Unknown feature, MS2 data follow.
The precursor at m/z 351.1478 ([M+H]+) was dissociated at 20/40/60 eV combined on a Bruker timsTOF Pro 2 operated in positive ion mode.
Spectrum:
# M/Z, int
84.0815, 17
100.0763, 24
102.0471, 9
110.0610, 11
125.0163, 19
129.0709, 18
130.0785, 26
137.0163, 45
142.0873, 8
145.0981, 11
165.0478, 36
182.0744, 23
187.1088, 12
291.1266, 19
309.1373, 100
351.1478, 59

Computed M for [M+H]+: 351.1478 - 1.0073 = 350.1405
10 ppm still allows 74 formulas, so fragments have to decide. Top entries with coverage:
C10H23N8O2PS +0.8 ppm, 69%
C18H23ClN2O3 +2.3 ppm, 100%
C17H23N2O4P +2.8 ppm, 100%
C16H19FN4O4 +4.3 ppm, 74%
C12H24ClN6O2P +5.2 ppm, 95%
Fragment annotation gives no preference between C18H23ClN2O3 and C17H23N2O4P; C18H23ClN2O3 is the formula (+2.3 ppm, RDBE 8).
Fragment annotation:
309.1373 C16H22ClN2O2+, loss of ketene (C2H2O)
291.1266 C16H20ClN2O+, loss of C2H4O2
182.0744 C10H13ClN+, loss of C8H11NO3
165.0478 C10H10Cl+, loss of C8H14N2O3
137.0163 C8H6Cl+, loss of C10H18N2O3
130.0785 C10H10+, loss of C8H14ClN2O3
129.0709 C10H9+, loss of C8H15ClN2O3
125.0163 C7H6Cl+, loss of C11H18N2O3; chlorobenzyl
100.0763 C5H10NO+, loss of C13H14ClNO2
Structural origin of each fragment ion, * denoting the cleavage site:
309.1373 *N1CCCC(O)(C(=O)NCC2(c3ccc(Cl)cc3)CC2)C1
291.1266 *N1CCCC(*)(C(=O)NCC2(c3ccc(Cl)cc3)CC2)C1
182.0744 *NCC1(c2ccc(Cl)cc2)CC1
165.0478 *CC1(c2ccc(Cl)cc2)CC1
Answer: C18H23ClN2O3, CC(=O)N1CCCC(O)(C(=O)NCC2(c3ccc(Cl)cc3)CC2)C1
